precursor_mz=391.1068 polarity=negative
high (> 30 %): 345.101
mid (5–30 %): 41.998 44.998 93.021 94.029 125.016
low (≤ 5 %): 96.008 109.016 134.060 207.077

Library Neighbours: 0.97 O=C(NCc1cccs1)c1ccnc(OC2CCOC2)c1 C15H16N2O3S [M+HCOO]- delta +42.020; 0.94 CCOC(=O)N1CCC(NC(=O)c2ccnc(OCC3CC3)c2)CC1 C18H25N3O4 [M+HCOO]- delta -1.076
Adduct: [M+HCOO]-
Formula: C18H19ClN2O3
Fragments: 345.101 C18H18ClN2O3-; 125.016 C7H6Cl-; 94.029 C5H4NO-
Diagnostic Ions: 41.998 = cyanate
Smiles: O=C(NCCc1ccc(Cl)cc1)c1ccnc(OC2CCOC2)c1
Name: N-[2-(4-chlorophenyl)ethyl]-2-(oxolan-3-yloxy)pyridine-4-carboxamide
Instrument: Orbitrap ID-X, MSn scans merged into one pseudo-MS2
Collision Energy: stepped or merged NCE 15/20/40/60
